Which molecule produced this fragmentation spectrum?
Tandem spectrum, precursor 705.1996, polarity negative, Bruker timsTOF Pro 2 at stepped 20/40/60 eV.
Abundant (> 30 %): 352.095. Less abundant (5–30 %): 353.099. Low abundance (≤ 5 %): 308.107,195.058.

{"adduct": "[2M-H]-", "formula": "C17H20ClNO5", "smiles": "O=C(O)C1CN(C(=O)C2(c3ccc(Cl)cc3)CCOCC2)CCO1"}
